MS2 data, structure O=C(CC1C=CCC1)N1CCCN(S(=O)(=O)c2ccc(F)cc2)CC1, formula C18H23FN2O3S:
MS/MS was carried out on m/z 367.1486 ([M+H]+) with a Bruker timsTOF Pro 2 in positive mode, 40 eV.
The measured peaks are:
67.0544 | 16.6 <C5H7+>
79.0545 | 2.9 <C6H7+>
81.0700 | 13.7 <C6H9+>
95.0295 | 2.8 <C6H4F+>
99.0919 | 11.7 <C5H11N2+>
109.0653 | 4.0 <C7H9O+>
158.9922 | 9.0 <C6H4FO2S+>
216.0492 | 3.8 <C9H11FNO2S+>
231.0608 | 6.7
259.0920 | 100.0 <C11H16FN2O2S+>
261.0895 | 6.7
CCS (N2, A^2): 180.4
